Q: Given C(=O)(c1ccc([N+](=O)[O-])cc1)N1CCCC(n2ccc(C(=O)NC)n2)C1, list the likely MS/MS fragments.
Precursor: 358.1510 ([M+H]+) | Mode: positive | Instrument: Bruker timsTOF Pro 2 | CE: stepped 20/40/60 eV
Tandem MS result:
> 30 %: [150.020 [C7H4NO3+] / 233.093 [C12H13N2O3+] / 358.152 [C17H20N5O4+]]
5–30 %: [92.027 / 95.025 [C4H3N2O+] / 104.027 / 120.022 / 126.067 [C5H8N3O+] / 187.100]
≤ 5 %: [76.032 [C6H4+] / 179.046 [C8H7N2O3+]]
